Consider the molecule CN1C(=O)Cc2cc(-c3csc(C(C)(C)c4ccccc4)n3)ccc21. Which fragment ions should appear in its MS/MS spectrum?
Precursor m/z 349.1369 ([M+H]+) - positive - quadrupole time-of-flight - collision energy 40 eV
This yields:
Short: 147.027 160.076 171.068 188.040 203.040 243.059 257.075
Medium: 91.055 176.054 203.064 204.048 333.106 349.137
Tall: 119.086 231.059 271.090 334.113
Ion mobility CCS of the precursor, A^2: 187.9
